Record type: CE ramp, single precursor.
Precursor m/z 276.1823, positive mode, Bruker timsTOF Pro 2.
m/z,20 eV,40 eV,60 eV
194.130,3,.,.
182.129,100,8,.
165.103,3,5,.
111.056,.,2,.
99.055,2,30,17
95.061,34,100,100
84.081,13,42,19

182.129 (C9H16N3O+) is most intense at low collision energy but is overtaken by 95.061 (C5H7N2+) at high collision energy.
Give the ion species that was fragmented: [M+H]+
Dominant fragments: 182.129 C9H16N3O+; 99.055 C4H7N2O+; 95.061 C5H7N2+; 84.081 C5H10N+
From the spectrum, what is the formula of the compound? C14H21N5O
Substance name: (1S,2R)-N-[(3-methyl-1H-pyrazol-4-yl)methyl]-2-[(1-methyl-1H-pyrazol-4-yl)oxy]cyclopentan-1-amine
Q: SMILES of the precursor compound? Cc1n[nH]cc1CNC1CCCC1Oc1cnn(C)c1
